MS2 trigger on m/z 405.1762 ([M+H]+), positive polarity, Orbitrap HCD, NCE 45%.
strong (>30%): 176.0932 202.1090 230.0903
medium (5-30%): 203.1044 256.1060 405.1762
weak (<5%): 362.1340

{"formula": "C18H19F3N8", "smiles": "Cn1cnc2c(N3CCN(c4cc(C(F)(F)F)nc(C5CC5)n4)CC3)ncnc21", "name": "6-{4-[2-cyclopropyl-6-(trifluoromethyl)pyrimidin-4-yl]piperazin-1-yl}-9-methyl-9H-purine"}
